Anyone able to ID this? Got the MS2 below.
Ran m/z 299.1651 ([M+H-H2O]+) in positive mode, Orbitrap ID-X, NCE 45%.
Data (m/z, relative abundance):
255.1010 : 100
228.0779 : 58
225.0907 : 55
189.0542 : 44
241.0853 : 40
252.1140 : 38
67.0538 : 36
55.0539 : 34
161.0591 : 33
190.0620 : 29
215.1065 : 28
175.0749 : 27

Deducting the [M+H-H2O]+ adduct from the precursor gives 299.1651 + 17.0033 = 316.1684 Da.
My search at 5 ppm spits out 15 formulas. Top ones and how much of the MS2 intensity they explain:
C12H24N6O2S +0.8 ppm, 94%
C10H26FN4O4P +2.6 ppm, 83%
C19H24O4 +2.9 ppm, 100%
C9H22F2N6O4 +4.2 ppm, 83%
C19H24O4 was retained as the molecular formula: +2.9 ppm, RDBE 8, best fragment agreement.
Assign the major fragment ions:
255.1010 C16H15O3+, loss of C3H8
252.1140 C17H16O2+, loss of C2H7O
241.0853 C15H13O3+, loss of C4H10
228.0779 C14H12O3+, loss of C5H11
225.0907 C15H13O2+, loss of C4H10O
189.0542 C11H9O3+, loss of C8H14
67.0538 C5H7+, loss of C14H16O3
Which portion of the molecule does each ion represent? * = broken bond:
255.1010 *c1c(CC(=O)C=CC(C)=CC(*)C)cc(O)c(C)c1O
228.0779 *C=C(C)C=CC(=O)Cc1cc(O)c(C)c(O)c1*
189.0542 *C=CC(=O)Cc1cc(O)c(C)c(O)c1*
Natural-product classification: Polyketides > Aromatic polyketides
It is 6-[(3E,5E,7S)-5,7-dimethyl-2-oxonona-3,5-dienyl]-2,4-dihydroxy-3-methylbenzaldehyde, C19H24O4; SMILES string CCC(C)C=C(C)C=CC(=O)Cc1cc(O)c(C)c(O)c1C=O.
